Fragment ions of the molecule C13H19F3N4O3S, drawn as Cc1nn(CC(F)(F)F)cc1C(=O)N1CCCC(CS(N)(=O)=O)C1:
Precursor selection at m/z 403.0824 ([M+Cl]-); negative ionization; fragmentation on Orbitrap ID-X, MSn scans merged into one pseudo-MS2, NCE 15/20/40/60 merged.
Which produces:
**large (>30%)** 79.981 [H2NO2S-] 327.093 [C13H16FN4O3S-] 367.105 [C13H18F3N4O3S-]
**medium (5-30%)** 61.970 [NOS-] 63.962 [O2S-] 78.973 [HNO2S-] 243.125 347.099 [C13H17F2N4O3S-] 403.082
**small (<5%)** 82.961 103.981 [C2H2NO2S-] 202.098 [C11H12N3O-]
